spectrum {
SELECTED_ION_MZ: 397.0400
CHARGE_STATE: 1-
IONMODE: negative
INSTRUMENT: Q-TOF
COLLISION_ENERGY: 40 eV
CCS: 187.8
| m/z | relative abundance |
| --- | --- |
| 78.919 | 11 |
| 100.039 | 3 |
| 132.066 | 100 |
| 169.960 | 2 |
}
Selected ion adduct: [M-H]-. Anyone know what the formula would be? C16H19BrN2O5. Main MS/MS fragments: 132.066 C5H10NO3-, 78.919 Br-. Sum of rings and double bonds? 8. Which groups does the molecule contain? carboxylic acid, amide, lactam, methoxy, benzene ring, aryl bromide. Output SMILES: COCCN(CC(=O)O)C(=O)C1CCN(c2ccccc2Br)C1=O.
